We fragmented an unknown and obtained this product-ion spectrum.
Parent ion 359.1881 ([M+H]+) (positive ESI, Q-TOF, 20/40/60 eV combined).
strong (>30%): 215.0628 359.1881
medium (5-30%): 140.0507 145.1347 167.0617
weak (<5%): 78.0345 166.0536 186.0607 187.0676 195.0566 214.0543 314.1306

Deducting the [M+H]+ adduct from the precursor gives 359.1881 - 1.0073 = 358.1808 Da.
Taking C19H23FN4O2 from the 60 candidates at 10 ppm (+0.9 ppm error, RDBE 10).
Product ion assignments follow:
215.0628 C12H8FN2O+, loss of C7H16N2O
145.1347 C7H17N2O+, loss of C12H7FN2O
With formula C19H23FN4O2, the structure that explains the spectrum is CN(C)CC1CN(C(=O)c2cccnc2Nc2ccccc2F)CCO1.
